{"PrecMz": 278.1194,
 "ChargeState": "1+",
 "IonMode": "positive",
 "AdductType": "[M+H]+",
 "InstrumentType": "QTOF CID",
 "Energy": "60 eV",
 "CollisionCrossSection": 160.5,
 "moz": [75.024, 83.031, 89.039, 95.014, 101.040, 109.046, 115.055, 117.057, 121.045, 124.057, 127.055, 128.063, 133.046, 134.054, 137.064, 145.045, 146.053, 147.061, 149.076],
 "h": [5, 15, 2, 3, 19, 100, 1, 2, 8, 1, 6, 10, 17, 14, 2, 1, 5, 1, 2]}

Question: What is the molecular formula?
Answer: C15H16FNO3
Question: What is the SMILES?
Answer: O=C(O)C1(C(=O)NCC2(c3ccccc3F)CC2)CC1
